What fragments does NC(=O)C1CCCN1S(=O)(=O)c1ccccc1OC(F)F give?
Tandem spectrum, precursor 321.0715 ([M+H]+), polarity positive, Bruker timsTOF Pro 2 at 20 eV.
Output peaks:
206.9929 8 "C7H5F2O3S+"; 276.0509 100 "C11H12F2NO3S+"; 278.0478 7
